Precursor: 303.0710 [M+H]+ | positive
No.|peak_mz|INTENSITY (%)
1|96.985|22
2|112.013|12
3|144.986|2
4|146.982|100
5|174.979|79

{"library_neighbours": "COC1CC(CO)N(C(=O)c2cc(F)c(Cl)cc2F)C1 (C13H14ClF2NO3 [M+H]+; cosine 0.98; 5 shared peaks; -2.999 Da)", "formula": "C13H13ClF2N2O2", "fragments": "146.982 C6H2ClF2+, 112.013 C6H2F2+", "smiles": "CC1CN(C(=O)c2cc(F)c(Cl)cc2F)CC1C(N)=O", "name": "(3S,4S)-1-(4-chloro-2,5-difluorobenzoyl)-4-methylpyrrolidine-3-carboxamide", "instrument": "Bruker timsTOF Pro 2", "collision_energy": "60 eV", "ccs": "162.4"}
